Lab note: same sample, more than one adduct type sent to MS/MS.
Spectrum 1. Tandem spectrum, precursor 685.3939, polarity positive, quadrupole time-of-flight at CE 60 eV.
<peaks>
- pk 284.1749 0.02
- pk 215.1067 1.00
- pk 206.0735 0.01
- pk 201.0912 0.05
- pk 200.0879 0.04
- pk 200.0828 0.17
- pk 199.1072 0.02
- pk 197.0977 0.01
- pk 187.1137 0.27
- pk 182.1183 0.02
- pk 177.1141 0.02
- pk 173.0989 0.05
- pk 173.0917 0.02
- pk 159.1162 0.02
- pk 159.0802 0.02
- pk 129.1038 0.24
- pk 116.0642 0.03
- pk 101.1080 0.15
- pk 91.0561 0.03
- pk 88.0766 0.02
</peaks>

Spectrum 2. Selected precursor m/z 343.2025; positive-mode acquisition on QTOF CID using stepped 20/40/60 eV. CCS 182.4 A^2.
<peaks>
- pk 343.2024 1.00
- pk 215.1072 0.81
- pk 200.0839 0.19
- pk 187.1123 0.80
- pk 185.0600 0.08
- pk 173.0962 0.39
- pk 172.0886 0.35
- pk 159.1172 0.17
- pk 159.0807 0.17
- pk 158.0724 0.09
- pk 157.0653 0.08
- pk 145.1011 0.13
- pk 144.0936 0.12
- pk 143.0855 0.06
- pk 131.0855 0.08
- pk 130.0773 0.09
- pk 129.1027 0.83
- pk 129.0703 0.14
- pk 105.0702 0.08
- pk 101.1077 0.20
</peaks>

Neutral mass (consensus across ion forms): 342.1933 from 685.3939 as [2M+H]+; 342.1952 from 343.2025 as [M+H]+
Formula: C20H26N2O3
Fragments: from the [M+H]+ precursor, 215.1072 C14H15O2+; 187.1123 C13H15O+; 173.0962 C12H13O+; 172.0886 C12H12O+; 129.1027 C6H13N2O+
Smiles: Cc1cc2c(cc1C)C1(CCO2)CC1C(=O)N1CCCN(C)C(=O)C1
